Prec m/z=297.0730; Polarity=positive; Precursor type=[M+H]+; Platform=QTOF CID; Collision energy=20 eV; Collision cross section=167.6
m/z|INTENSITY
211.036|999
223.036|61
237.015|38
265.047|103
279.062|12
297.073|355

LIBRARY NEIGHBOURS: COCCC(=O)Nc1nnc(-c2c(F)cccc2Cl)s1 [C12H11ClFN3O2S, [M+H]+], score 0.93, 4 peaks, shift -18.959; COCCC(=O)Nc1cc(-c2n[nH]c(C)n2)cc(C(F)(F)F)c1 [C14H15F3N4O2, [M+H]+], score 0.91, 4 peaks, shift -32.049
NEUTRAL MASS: 296.0653
FORMULA: C13H16N2O2S2
RDBE: 7
SMILES: c1(NC(=O)CCOC)nc(-c2ccc(C)s2)c(C)s1
